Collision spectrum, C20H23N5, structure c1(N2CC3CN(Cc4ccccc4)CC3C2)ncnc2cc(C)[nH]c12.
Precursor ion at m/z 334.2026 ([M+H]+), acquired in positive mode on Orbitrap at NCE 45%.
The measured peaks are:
major: 334.2026 134.0708. moderate: 201.1131 199.0975 128.1065 120.0803 91.0537 70.0647. minor: 202.1084 201.1371 161.0821 158.0961 147.0789 44.0492.
